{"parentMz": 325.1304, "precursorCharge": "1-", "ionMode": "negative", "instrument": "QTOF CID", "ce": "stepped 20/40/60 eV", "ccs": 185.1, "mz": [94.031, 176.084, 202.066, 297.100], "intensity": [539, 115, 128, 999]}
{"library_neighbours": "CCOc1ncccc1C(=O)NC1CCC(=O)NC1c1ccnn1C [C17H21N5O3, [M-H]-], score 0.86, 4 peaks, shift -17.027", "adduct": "[M-H]-", "neutral_mass": "326.1379", "formula": "C17H18N4O3", "fragments": "297.100 C15H13N4O3-; 176.084 C9H10N3O-; 94.031 C5H4NO-", "neutral_losses": "C2H4 (ethylene) to 297.100", "smiles": "CCOc1ncccc1C(=O)Nc1ccc2c(c1)n(C)c(=O)n2C"}
